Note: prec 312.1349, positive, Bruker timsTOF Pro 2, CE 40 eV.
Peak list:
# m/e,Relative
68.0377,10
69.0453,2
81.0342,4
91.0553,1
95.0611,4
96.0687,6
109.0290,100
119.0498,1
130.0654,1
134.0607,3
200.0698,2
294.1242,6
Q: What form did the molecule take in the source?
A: [M+H]+
Q: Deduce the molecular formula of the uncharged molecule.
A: C17H17N3O3
Q: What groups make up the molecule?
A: amide, benzene ring, furan, imidazole
Q: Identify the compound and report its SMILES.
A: Cc1cc(C(=O)Nc2cccc(OCCn3ccnc3)c2)co1
